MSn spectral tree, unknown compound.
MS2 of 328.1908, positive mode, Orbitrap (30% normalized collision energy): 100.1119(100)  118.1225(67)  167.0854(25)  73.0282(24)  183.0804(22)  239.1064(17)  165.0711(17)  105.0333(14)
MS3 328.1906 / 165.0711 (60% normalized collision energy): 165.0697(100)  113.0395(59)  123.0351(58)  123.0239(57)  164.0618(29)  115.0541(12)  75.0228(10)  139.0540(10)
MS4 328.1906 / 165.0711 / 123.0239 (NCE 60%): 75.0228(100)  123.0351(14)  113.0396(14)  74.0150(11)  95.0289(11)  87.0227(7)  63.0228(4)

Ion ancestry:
C20H26NO3+, minus C7H17NO3 gives C13H9+, minus C3H6 gives C10H3+
Precursor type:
[M+H]+
From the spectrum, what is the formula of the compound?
C20H25NO3
Can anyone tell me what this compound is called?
Benactyzine
Q: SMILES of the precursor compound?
CCN(CC)CCOC(=O)C(O)(c1ccccc1)c1ccccc1
